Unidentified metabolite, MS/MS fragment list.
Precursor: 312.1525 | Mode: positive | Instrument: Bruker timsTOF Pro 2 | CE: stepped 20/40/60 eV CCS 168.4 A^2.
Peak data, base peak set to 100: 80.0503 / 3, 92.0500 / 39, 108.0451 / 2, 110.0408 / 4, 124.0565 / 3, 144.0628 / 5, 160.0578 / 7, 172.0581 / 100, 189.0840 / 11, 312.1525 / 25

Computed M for [M+H]+: 312.1525 - 1.0073 = 311.1452
Mass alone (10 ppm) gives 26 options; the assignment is C15H19F2N3O2, error +2.2 ppm, RDBE 7.
Diagnostic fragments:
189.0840 C8H11F2N2O+, loss of C7H9NO
172.0581 C8H8F2NO+, loss of C7H12N2O
160.0578 C7H8F2NO+, loss of C8H12N2O
144.0628 C7H8F2N+, loss of C8H12N2O2
92.0500 C6H6N+, loss of C9H14F2N2O2
Fragment-to-structure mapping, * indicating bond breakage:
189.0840 *NCc1cccnc1OCC(F)F
172.0581 *Cc1cccnc1OCC(F)F
160.0578 *c1cccnc1OCC(F)F
92.0500 *Cc1cccnc1*
Output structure C#CC(NC(=O)NCc1cccnc1OCC(F)F)C(C)C, formula C15H19F2N3O2.
Some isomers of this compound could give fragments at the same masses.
